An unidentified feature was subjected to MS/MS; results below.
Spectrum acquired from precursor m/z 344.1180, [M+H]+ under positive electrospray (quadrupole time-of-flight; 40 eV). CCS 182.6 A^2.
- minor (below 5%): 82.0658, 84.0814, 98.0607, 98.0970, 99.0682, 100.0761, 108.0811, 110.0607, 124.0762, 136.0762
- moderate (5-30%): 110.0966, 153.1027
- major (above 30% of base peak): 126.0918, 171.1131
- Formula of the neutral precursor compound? C15H19ClFN3O3
- What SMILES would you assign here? CC(C(=O)Nc1cc(Cl)ccc1F)N1CCCC(O)(C(N)=O)C1
